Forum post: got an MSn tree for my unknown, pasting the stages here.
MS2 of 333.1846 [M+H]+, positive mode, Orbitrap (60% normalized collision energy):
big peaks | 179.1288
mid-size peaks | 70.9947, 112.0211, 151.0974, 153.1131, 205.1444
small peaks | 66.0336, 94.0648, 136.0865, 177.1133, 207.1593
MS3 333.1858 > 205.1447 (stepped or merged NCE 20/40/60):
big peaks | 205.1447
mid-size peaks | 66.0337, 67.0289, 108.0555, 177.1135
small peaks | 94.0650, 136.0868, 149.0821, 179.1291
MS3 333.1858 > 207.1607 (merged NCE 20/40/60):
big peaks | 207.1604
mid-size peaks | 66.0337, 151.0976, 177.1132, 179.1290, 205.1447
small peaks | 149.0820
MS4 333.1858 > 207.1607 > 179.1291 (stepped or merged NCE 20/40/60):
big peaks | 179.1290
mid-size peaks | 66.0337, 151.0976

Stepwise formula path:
C16H25N6S+ -(C5H8N2S)-> C11H17N4+
C16H25N6S+ -(C5H6N2S)-> C11H19N4+ -(C2H4)-> C9H15N4+
FORMULA	C16H24N6S
SMILES	CCNc1cc(C)nc(N2CCN(Cc3csc(C)n3)CC2)n1
NAME	N-ethyl-6-methyl-2-{4-[(2-methyl-1,3-thiazol-4-yl)methyl]piperazin-1-yl}pyrimidin-4-amine
